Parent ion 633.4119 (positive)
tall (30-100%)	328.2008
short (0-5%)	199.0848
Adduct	[2M+Na]+
Formula	C17H27N3O2
Groups	urea; pyridine; morpholine
Name	N-[2-methyl-1-(pyridin-2-yl)propyl]-2-propylmorpholine-4-carboxamide
Smiles	CCCC1CN(C(=O)NC(c2ccccn2)C(C)C)CCO1
Instrument	Bruker timsTOF Pro 2
Collision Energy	20/40/60 eV combined
Ccs	261.6
